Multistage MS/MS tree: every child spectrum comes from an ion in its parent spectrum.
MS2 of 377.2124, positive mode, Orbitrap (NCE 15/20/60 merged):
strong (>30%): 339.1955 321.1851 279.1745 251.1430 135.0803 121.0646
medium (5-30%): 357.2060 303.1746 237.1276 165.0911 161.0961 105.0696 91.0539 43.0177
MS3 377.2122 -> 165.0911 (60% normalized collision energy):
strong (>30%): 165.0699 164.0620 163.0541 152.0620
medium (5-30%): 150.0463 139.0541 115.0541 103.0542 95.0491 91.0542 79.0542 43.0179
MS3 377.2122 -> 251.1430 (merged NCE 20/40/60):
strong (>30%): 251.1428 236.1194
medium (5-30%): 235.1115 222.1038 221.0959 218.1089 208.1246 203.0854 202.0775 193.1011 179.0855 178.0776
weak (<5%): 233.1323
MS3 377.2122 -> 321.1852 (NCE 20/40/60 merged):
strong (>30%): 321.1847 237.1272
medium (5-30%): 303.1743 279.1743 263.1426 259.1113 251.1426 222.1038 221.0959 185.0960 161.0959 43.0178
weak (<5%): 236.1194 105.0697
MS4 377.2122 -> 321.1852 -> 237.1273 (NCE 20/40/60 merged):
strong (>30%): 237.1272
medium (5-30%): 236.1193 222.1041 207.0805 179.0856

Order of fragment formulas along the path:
C22H30FO4+ -(C12H17FO2)-> C10H13O2+
C22H30FO4+ -(C4H11FO3)-> C18H19O+
C22H30FO4+ -(FH5O2)-> C22H25O2+ -(C5H8O)-> C17H17O+
ADDUCT: [M+H]+
FORMULA: C22H29FO4
CLASS: Lipids and lipid-like molecules > Steroids and steroid derivatives > Pregnane steroids
NAME: fluorometholone
SMILES: CC(=O)C1(O)CCC2C3CC(C)C4=CC(=O)C=CC4(C)C3(F)C(O)CC21C
